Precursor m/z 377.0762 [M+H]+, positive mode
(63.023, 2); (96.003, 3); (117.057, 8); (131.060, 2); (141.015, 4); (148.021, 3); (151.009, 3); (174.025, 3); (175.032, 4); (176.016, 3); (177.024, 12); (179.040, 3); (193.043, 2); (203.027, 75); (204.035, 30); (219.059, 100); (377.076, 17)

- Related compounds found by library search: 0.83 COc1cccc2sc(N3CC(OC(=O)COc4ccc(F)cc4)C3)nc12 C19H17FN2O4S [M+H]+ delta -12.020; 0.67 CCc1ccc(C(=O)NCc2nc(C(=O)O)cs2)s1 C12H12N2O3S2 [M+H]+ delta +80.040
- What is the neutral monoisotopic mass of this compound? 376.0693
- Possible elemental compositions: C18H14F2N2O3S (-1.1 ppm), C9H16F3N6O3PS (-1.3 ppm), C12H14ClFN6O5 (-2.4 ppm), C12H19ClF6O2S (-2.5 ppm), C13H18ClFN6S2 (-4.7 ppm); 89 CHNOPSFCl formulas within 5 ppm
- What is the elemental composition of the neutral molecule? C18H14F2N2O3S
- Structure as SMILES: COc1cccc2sc(N3CC(OC(=O)c4c(F)cccc4F)C3)nc12
- Which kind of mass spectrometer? Orbitrap ID-X, MSn scans merged into one pseudo-MS2
- Energy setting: merged NCE 20/30/40/60
